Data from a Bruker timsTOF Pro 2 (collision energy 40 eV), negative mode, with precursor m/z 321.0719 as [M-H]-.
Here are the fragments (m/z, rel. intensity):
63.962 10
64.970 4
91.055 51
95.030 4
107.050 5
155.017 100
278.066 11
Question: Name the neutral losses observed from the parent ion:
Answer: CHNO (isocyanic acid) to 278.066
Question: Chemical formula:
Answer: C15H15FN2O3S
Question: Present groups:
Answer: amide; sulfonamide; benzene ring; aryl fluoride
Question: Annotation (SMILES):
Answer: Cc1ccccc1S(=O)(=O)NC(C(N)=O)c1ccc(F)cc1
